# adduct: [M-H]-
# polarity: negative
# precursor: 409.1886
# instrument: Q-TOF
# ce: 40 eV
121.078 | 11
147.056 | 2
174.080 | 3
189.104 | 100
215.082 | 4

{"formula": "C22H26N4O4", "fragments": "215.082 C12H11N2O2-, 189.104 C11H13N2O-, 121.078 C7H9N2-", "groups": "amide; urea; benzene ring; piperidine; furan", "smiles": "O=C(c1ccoc1)N1CCC(NC(=O)Nc2cc(NC(=O)C3CC3)ccc2C)CC1"}
